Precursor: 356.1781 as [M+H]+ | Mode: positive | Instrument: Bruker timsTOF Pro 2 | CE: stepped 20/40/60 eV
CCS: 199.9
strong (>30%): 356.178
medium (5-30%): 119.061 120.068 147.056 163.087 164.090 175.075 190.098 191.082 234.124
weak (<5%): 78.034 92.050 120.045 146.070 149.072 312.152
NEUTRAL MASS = 355.1696
FORMULA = C20H22FN3O2
GROUPS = amide; benzene ring; pyridine; morpholine; aryl fluoride
SMILES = c1(C2CC(NC(=O)c3ccc(N4CCOCC4)nc3)C2)ccccc1F
